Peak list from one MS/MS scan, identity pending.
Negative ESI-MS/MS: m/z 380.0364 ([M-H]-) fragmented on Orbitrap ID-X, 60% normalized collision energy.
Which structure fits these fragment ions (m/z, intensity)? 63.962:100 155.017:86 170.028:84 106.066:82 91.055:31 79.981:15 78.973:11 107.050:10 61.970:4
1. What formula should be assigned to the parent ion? C17H15ClNO5S-
2. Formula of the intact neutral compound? C17H16ClNO5S
3. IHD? 10
4. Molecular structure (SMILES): Cc1ccc(S(=O)(=O)NCC(=O)OCC(=O)c2ccccc2Cl)cc1
